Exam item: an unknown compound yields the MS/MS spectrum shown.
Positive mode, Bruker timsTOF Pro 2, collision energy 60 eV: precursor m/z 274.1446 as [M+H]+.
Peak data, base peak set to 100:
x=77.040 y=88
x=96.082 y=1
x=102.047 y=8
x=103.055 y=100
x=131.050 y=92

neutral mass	273.1365
precursor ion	C16H20NO3+
fragments	131.050 C9H7O+, 103.055 C8H7+, 102.047 C8H6+, 77.040 C6H5+
diagnostic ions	77.040 = phenyl
formula	C16H19NO3
rdbe	8
groups	carboxylic acid; tertiary amine; benzene ring; pyrrolidine; furan
smiles	CC1CN(Cc2coc3ccccc23)CC1(C)C(=O)O
name	rac-(3R,4R)-1-[(1-benzofuran-3-yl)methyl]-3,4-dimethylpyrrolidine-3-carboxylic acid
